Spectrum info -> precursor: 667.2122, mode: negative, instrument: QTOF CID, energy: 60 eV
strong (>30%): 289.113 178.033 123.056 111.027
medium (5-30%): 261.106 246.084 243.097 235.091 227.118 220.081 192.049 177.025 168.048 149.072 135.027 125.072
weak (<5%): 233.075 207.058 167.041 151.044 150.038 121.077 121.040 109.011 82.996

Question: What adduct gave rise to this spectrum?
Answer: [2M-H]-
Question: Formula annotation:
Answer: C15H18N4O3S
Question: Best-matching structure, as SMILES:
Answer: CCc1ccsc1C(=O)N1CCCC(n2cc(C(=O)O)nn2)C1
Question: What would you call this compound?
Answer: 1-[1-(3-ethylthiophene-2-carbonyl)piperidin-3-yl]-1H-1,2,3-triazole-4-carboxylic acid
